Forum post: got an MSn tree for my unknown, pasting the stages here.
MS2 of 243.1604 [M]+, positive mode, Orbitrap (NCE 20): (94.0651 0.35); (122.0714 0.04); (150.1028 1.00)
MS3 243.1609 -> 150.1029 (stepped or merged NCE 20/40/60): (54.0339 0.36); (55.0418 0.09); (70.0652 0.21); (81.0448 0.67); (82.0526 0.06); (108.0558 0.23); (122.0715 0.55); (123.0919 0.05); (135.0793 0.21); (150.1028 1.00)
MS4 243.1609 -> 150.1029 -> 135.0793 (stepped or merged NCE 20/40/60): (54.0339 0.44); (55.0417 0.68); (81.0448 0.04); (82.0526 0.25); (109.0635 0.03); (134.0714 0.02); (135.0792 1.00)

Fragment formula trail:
C14H19N4+ -(C6H7N)-> C8H12N3+ -(CH3)-> C7H9N3+
formula	C14H19N4+
class	Organoheterocyclic compounds > Diazines > Pyrimidines and pyrimidine derivatives
smiles	CCCc1ncc(C[n+]2ccccc2C)c(N)n1
name	amprolium
